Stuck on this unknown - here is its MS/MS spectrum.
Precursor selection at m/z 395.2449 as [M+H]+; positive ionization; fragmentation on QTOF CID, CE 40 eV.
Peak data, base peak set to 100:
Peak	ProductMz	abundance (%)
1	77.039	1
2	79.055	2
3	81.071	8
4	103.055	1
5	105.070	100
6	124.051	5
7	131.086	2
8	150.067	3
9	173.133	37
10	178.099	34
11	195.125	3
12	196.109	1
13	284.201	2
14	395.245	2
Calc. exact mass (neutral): 394.2369
Elemental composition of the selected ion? C23H31N4O2+
Formula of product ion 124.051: C5H6N3O+
Provide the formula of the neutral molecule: C23H30N4O2
Note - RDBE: 11
Propose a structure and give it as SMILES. Cc1cccc(C2(C(=O)NC3CCCN(c4ncc[nH]c4=O)C3)CCCCC2)c1
